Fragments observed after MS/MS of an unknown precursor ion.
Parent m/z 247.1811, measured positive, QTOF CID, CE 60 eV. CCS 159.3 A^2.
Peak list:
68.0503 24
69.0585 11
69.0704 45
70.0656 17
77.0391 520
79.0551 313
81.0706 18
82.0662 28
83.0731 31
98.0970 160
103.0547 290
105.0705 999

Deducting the [M+H]+ adduct from the precursor gives 247.1811 - 1.0073 = 246.1738 Da.
5 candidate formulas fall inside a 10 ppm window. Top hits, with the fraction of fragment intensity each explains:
C12H23FN2O2 -2.2 ppm, 67%
C15H22N2O +2.5 ppm, 100%
C13H27O2P -4.2 ppm, 3%
C14H27ClO -5.0 ppm, 2%
C8H19FN8 +8.7 ppm, 26%
The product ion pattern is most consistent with C15H22N2O (mass error +2.5 ppm, RDBE 6).
Fragment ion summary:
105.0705 C8H9+, loss of C7H14N2O
103.0547 C8H7+, loss of C7H16N2O
98.0970 C6H12N+, loss of C9H11NO
83.0731 C5H9N+, loss of C10H14NO
79.0551 C6H7+, loss of C9H16N2O
77.0391 C6H5+, loss of C9H18N2O; phenyl
69.0704 C5H9+, loss of C10H14N2O
Fragment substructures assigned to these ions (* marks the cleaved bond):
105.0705 *Cc1cccc(C)c1
103.0547 *Cc1cccc(C)c1
98.0970 *C1CNCCC1C
83.0731 *C1CCNCC1*
Candidate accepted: Cc1cccc(CC(=O)NC2CNCCC2C)c1, C15H22N2O.
